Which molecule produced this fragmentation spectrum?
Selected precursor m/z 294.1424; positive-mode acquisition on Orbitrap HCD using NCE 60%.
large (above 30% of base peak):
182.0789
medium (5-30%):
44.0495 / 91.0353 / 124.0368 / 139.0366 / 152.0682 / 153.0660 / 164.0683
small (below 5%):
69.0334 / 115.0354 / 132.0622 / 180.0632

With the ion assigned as [M+H]+, the free molecule has mass 294.1424 - 1.0073 = 293.1351.
Within 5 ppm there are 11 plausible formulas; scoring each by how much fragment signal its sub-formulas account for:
C12H18F3N3O2 0.0 ppm, 100%
C10H15N9O2 +0.9 ppm, 89%
C15H17F2N3O +3.9 ppm, 17%
No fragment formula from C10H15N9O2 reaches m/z 91.0353, yet C12H18F3N3O2 explains it as C4H5F2+.
Assigned: C12H18F3N3O2; ppm error 0.0; rings + double bonds 4.
Working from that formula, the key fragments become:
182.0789 C7H11F3NO+, loss of C5H8N2O
164.0683 C7H9F3N+, loss of C5H10N2O2
152.0682 C6H9F3N+, loss of C6H10N2O2
139.0366 C5H6F3O+, loss of C7H13N3O
91.0353 C4H5F2+, loss of C8H14FN3O2
Pretty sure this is CCCc1nc(CN2CCCC(O)(C(F)(F)F)C2)no1 - formula checks out as C12H18F3N3O2.
